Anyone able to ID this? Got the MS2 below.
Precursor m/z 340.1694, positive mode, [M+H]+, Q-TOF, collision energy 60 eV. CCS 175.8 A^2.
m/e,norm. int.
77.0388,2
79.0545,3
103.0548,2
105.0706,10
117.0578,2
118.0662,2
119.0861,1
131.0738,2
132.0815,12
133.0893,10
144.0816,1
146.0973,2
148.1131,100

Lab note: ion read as [M+H]+, so M = 340.1694 - 1.0073 = 339.1621 Da.
41 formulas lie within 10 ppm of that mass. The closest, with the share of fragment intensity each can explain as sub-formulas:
C24H21NO -0.6 ppm, 100%
C16H25N3O3S +1.4 ppm, 100%
C19H21F4N +3.3 ppm, 100%
Explained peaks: C16H25N3O3S ties C24H21NO. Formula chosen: C16H25N3O3S (+1.4 ppm, RDBE 6).
Major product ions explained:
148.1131 C10H14N+, loss of C6H12N2O3S
133.0893 C9H11N+, loss of C7H15N2O3S
132.0815 C9H10N+, loss of C7H16N2O3S
105.0706 C8H9+, loss of C8H17N3O3S
Rough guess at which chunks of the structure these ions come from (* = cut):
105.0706 *c1c(C)cccc1C
The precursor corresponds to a C16H25N3O3S species with structure Cc1cccc(C)c1N1CCN(S(=O)(=O)N2CCOCC2)CC1.
